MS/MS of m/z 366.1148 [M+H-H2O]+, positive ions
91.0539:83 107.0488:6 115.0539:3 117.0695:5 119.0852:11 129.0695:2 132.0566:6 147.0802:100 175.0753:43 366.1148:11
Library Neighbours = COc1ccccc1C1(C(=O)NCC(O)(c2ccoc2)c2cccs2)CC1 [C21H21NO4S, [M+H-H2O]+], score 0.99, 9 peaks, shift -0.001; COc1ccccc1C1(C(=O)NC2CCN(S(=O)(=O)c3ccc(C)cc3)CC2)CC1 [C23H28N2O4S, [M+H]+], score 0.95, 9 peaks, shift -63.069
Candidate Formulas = C21H21NO4S (-2.7 ppm), C12H20F2N5O5P (+2.8 ppm), C13H22FN3O7S (+4.8 ppm); 63 CHNOPSFCl formulas within 5 ppm
Formula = C21H21NO4S
Fragments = 175.0753 C11H11O2+, 147.0802 C10H11O+, 132.0566 C9H8O+, 119.0852 C9H11+, 117.0695 C9H9+, 115.0539 C9H7+, 107.0488 C7H7O+, 91.0539 C7H7+
Smiles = COc1ccccc1C1(C(=O)NCC(O)(c2ccsc2)c2ccco2)CC1
Instrument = Orbitrap ID-X
Collision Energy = merged NCE 20/30/60
